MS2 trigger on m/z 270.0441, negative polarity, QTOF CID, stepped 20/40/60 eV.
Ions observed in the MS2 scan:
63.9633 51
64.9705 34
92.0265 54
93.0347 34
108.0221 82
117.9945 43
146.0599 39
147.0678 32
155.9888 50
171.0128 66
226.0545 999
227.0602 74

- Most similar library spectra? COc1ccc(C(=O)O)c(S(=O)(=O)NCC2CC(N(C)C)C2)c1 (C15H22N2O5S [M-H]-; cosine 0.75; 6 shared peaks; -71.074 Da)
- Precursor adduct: [M-H]-
- Candidate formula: C11H13NO5S
- Which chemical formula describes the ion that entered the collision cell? C11H12NO5S-
- Identify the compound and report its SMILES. COc1ccc(S(=O)(=O)N2CC(C(=O)O)C2)cc1
